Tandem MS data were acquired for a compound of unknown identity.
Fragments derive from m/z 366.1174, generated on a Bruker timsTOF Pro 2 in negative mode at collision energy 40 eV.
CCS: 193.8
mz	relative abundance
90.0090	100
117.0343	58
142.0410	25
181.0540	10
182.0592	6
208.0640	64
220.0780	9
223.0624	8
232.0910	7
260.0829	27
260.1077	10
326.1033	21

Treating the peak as [M-H]- leaves a neutral of 366.1174 + 1.0073 = 367.1247 Da.
90 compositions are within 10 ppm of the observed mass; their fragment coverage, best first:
C19H15F2N5O +0.6 ppm, 94%
C15H22N5O2PS +4.1 ppm, 94%
C11H19F2N7O3S +2.3 ppm, 93%
C17H20F2N3O2P -3.9 ppm, 92%
C11H22N5O7P -2.7 ppm, 90%
Fragment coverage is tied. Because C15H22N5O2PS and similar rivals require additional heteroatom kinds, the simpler C19H15F2N5O is chosen (+0.6 ppm; RDBE 14).
With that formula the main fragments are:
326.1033 C19H12N5O-, loss of F2H2
223.0624 C12H7N4O-, loss of C7H7F2N
220.0780 C15H10NO-, loss of C4H4F2N4
117.0343 C8H5O-, loss of C11H9F2N5
90.0090 C4N3-, loss of C15H14F2N2O
Fragment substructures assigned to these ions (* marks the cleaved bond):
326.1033 *C(*)C(NC(=O)c1ccc(-n2ncc(C#N)c2N)cc1)c1ccccc1
90.0090 *c1c(C#N)cnn1*
We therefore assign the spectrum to N#Cc1cnn(-c2ccc(C(=O)NC(c3ccccc3)C(F)F)cc2)c1N, a compound of formula C19H15F2N5O.
